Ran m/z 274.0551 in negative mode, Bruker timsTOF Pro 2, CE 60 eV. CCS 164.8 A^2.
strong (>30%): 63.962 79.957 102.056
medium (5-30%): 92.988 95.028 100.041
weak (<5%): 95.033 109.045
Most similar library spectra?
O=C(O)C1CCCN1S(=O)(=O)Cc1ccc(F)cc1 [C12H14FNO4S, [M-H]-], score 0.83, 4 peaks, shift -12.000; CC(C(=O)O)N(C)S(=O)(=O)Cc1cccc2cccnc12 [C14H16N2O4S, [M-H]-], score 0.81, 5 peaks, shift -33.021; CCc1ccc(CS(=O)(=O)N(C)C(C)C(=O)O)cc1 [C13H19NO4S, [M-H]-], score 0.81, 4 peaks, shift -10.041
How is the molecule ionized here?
[M-H]-
Anyone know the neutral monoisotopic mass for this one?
275.0628
Which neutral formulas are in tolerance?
C8H19Cl2N3OS (-0.8 ppm), C11H14FNO4S (-1.4 ppm), C9H8F3N5O2 (-2.3 ppm), C10H12F2N3O2P (-4.2 ppm), C9H13F4NO2S (+7.5 ppm); 33 CHNOPSFCl formulas within 10 ppm
Neutral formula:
C11H14FNO4S
Key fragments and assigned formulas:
109.045 C7H6F-, 102.056 C4H8NO2-, 100.041 C4H6NO2-, 79.957 O3S-, 63.962 O2S-
Structure, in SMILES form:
CC(C(=O)O)N(C)S(=O)(=O)Cc1ccc(F)cc1
